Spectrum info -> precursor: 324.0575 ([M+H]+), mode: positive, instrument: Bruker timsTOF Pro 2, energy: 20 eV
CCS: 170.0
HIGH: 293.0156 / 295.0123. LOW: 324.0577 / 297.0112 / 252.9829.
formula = C14H14ClN3O2S
precursor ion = C14H15ClN3O2S+
smiles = C=CCn1c(SCC(=O)NC)nc2ccc(Cl)cc2c1=O
